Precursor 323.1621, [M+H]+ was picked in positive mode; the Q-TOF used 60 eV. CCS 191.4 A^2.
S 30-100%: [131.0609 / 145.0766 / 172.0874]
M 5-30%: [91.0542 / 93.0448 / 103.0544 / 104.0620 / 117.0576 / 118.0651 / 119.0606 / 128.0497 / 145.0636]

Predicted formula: C17H18N6O
SMILES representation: Cc1cnc(C(=O)N(C)C(C)c2ccc(-n3cncn3)cc2)cn1
